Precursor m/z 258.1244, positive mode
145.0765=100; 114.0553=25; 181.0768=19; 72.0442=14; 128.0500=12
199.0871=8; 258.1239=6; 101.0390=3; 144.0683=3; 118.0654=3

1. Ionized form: [M+H]+
2. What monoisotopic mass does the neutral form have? 257.1164
3. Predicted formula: C14H15N3O2
4. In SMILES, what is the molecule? CC(=O)NCCC(=O)Nc1cccc2cccnc12
5. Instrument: Bruker timsTOF Pro 2
6. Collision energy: stepped 20/40/60 eV
7. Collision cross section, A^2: 154.0
